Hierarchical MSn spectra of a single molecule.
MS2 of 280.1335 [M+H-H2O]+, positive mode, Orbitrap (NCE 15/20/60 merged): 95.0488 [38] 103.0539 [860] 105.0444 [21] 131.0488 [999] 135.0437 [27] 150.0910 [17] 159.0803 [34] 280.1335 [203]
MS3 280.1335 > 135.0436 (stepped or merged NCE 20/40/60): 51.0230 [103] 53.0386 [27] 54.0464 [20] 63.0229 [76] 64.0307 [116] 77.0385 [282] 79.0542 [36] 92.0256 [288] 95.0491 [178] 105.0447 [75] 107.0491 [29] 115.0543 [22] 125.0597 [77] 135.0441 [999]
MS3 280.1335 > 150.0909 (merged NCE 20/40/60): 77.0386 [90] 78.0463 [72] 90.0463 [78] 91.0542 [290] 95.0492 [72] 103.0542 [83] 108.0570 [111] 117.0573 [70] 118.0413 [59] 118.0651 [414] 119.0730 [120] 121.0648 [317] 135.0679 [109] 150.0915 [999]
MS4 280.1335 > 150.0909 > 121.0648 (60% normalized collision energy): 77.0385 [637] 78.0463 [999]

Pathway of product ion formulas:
C18H18NO2+ -(C10H11N)-> C8H7O2+
C18H18NO2+ -(C9H6O)-> C9H12NO+ -(CH3N)-> C8H9O+
Formula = C18H19NO3
Class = Cinnamic acids and derivatives / Cinnamic acid amides
Smiles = COc1ccc(C(O)CNC(=O)C=Cc2ccccc2)cc1
Name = (-)-aegeline
Main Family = Rutaceae
